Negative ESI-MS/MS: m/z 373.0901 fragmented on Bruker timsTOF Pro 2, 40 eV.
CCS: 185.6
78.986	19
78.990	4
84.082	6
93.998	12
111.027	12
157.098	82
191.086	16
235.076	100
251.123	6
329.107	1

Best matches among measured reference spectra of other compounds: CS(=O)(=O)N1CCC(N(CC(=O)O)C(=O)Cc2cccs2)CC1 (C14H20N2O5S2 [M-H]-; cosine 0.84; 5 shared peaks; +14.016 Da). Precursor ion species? [M-H]-. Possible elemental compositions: C21H20F2S2 (-0.2 ppm), C15H22N2O5S2 (+1.0 ppm), C11H18F3N4O5P (+1.8 ppm), C14H25F2O3PS2 (+6.1 ppm); 147 CHNOPSFCl formulas within 10 ppm. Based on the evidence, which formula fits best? C15H22N2O5S2. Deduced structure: N(CC(=O)O)(C(=O)C(C)c1cccs1)C1CCN(S(C)(=O)=O)CC1. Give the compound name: 2-[N-(1-methanesulfonylpiperidin-4-yl)-2-(thiophen-2-yl)propanamido]acetic acid.
